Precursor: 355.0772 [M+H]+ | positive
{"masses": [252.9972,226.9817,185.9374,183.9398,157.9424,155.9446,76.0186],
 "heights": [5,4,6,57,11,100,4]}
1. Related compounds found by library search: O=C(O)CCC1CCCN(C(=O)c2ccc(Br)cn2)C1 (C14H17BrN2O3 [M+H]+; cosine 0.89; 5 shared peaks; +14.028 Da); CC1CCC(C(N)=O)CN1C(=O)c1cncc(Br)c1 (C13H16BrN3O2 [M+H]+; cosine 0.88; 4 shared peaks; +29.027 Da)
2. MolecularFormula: C14H19BrN4O2
3. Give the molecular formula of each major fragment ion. 252.9972 C10H10BrN2O+; 183.9398 C6H3BrNO+; 155.9446 C5H3BrN+
4. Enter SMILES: CN(C)C(=O)CN1CCN(C(=O)c2cncc(Br)c2)CC1
5. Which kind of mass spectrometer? Bruker timsTOF Pro 2
6. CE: 60 eV
7. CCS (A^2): 182.1
